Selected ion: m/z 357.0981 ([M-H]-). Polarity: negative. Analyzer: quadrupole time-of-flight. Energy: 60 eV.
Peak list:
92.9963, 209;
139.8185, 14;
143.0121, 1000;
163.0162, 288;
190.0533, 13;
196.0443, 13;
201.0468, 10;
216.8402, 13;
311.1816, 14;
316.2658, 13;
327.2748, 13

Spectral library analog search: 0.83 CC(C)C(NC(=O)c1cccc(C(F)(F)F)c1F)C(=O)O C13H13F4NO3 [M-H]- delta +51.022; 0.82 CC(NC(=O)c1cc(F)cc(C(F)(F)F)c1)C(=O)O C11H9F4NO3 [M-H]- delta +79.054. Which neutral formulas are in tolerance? C15H14F4N4O2 (+0.2 ppm), C14H25Cl2FN2OS (+1.4 ppm), C13H19FN6OS2 (+2.2 ppm), C12H16ClFN8O2 (-4.2 ppm), C13H19F4N2O3P (-4.4 ppm); 108 CHNOPSFCl formulas within 10 ppm. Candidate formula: C15H14F4N4O2. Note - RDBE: 9. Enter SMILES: O=C(NCC1CCOC1c1ncn[nH]1)c1cc(C(F)(F)F)ccc1F.
